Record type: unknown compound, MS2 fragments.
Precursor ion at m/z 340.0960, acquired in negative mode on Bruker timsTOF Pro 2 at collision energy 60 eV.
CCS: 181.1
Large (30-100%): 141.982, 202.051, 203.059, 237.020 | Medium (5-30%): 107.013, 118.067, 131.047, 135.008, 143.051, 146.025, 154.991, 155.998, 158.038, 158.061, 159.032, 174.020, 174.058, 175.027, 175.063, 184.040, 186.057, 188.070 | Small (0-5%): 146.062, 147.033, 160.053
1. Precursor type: [M-H]-
2. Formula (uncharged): C16H20ClNO5
3. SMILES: CCCOc1c(Cl)cc(C(=O)N2CCCC2C(=O)O)cc1OC
